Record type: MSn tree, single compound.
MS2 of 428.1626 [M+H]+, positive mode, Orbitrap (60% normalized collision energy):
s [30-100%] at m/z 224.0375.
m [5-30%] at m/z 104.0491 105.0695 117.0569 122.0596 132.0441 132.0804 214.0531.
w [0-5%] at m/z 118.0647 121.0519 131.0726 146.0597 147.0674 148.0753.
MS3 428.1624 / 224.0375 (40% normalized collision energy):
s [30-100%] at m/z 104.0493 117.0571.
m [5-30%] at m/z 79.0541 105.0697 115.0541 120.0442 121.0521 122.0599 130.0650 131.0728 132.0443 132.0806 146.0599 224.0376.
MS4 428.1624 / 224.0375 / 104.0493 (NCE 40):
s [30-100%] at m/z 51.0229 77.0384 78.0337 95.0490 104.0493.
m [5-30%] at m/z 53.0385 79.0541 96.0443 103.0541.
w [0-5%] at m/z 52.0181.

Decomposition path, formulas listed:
C22H26N3O4S+, minus C12H16N2O gives C10H10NO3S+, minus C3H4O3S gives C7H6N+
formula: C22H25N3O4S
smiles: CC(=O)c1ccc(N2CCN(C(=O)c3cccc(N4CCCS4(=O)=O)c3)CC2)cc1
